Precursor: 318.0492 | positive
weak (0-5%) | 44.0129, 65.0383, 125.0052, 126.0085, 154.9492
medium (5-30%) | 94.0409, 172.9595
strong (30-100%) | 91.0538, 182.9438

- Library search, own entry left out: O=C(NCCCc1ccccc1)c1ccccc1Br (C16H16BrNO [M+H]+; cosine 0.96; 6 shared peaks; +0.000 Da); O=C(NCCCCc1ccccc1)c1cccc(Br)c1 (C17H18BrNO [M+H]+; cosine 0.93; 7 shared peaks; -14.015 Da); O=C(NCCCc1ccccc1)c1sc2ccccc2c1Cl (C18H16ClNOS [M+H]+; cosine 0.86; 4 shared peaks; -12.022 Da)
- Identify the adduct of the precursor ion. [M+H]+
- what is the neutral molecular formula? C16H16BrNO
- Exercise: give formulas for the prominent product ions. 182.9438 C7H4BrO+; 91.0538 C7H7+
- Diagnostic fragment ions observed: 91.0538 = benzyl/tropylium
- Assigned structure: c1ccc(CCCNC(=O)c2ccc(Br)cc2)cc1
- Instrument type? Orbitrap ID-X
- Energy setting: NCE 60%
